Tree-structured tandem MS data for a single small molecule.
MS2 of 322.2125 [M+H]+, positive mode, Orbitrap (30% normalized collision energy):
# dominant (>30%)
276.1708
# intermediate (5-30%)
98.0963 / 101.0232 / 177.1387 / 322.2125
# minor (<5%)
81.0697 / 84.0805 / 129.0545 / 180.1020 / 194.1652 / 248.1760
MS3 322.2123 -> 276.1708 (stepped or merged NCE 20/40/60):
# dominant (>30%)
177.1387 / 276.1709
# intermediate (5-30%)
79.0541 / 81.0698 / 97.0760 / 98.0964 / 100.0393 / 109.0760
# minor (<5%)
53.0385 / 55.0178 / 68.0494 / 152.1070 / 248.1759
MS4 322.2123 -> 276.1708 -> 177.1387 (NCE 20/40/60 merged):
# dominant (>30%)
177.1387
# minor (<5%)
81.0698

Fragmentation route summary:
C17H28N3O3+ -(C2H6O)-> C15H22N3O2+ -(C4H5NO2)-> C11H17N2+
formula: C17H27N3O3
smiles: CCOC(=O)CCC(=O)N1CCC(Cn2nc(C)cc2C)CC1
